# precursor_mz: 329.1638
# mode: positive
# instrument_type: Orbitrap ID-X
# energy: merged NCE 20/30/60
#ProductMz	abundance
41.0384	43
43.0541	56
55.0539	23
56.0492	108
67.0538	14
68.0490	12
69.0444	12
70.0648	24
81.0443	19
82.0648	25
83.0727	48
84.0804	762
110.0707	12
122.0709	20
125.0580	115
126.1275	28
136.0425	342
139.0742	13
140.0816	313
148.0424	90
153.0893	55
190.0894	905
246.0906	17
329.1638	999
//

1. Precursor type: [M+H]+
2. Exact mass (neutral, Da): 328.1569
3. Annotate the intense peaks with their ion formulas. 190.0894 C8H16NO2S+, 148.0424 C5H10NO2S+, 140.0816 C6H10N3O+, 136.0425 C4H10NO2S+, 125.0580 C5H7N3O+, 84.0804 C5H10N+, 56.0492 C3H6N+, 43.0541 C3H7+
4. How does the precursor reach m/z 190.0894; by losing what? C6H9N3O
5. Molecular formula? C14H24N4O3S
6. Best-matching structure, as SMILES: CCCS(=O)(=O)N1CCCC(Oc2nccnc2N(C)C)C1
